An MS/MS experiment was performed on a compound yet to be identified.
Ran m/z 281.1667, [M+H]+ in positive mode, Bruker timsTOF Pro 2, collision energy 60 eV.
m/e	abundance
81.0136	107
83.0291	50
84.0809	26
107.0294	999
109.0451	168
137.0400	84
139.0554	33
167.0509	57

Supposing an [M+H]+ ion, M works out to 281.1667 - 1.0073 = 280.1594 Da.
Note: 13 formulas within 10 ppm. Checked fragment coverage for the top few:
C15H21FN2O2 +2.6 ppm, 100%
C15H24N2OS -5.4 ppm, 16%
C18H20N2O +6.6 ppm, 13%
C10H24N4O3S +9.0 ppm, 14%
The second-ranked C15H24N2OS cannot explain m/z 107.0294, whereas C15H21FN2O2 assigns it as C7H4F+.
Formula C15H21FN2O2 matches the most product ion signal (+2.6 ppm, 6 rings plus double bonds).
Fragments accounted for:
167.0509 C9H8FO2+, loss of C6H14N2
139.0554 C8H8FO+, loss of C7H14N2O
137.0400 C8H6FO+, loss of C7H16N2O
109.0451 C7H6F+, loss of C8H16N2O2; fluorobenzyl
107.0294 C7H4F+, loss of C8H18N2O2
Possible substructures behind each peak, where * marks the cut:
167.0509 *C(=O)c1ccc(F)c(COC)c1
139.0554 *c1ccc(F)c(COC)c1
137.0400 *c1ccc(F)c(COC)c1
109.0451 *Cc1cc(*)ccc1F
Annotation: COCc1cc(C(=O)N(C)C2CCNCC2)ccc1F, C15H21FN2O2
